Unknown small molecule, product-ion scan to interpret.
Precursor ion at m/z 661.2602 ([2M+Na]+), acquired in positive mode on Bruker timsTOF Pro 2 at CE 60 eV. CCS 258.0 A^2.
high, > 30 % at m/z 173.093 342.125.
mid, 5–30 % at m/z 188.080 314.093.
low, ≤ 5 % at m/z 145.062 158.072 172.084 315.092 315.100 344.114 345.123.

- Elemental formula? C16H21N3O2S
- Functional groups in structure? sulfone, benzene ring
- Please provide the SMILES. Cc1ccc(S(=O)(=O)Cc2nnc(C3CCC3)n2C)cc1C
